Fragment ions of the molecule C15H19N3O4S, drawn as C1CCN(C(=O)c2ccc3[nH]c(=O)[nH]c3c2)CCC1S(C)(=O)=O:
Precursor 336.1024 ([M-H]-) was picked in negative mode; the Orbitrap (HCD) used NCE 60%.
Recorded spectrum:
above 30% of base peak: 256.109 [C14H14N3O2-]
5-30%: 63.962 [O2S-], 78.985 [CH3O2S-], 132.033 [C7H4N2O-], 133.040 [C7H5N2O-], 146.048, 188.046 [C9H6N3O2-], 202.062 [C10H8N3O2-]
below 5%: 148.027, 160.028 [C8H4N2O2-], 186.031 [C9H4N3O2-]
